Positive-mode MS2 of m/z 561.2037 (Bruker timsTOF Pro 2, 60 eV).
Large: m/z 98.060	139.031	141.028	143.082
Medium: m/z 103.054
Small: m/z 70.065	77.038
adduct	[2M+H]+
formula	C14H17ClN2O2
groups	amide; lactam; benzene ring; aryl chloride
smiles	CC(NC(=O)C1CCCC(=O)N1)c1ccccc1Cl
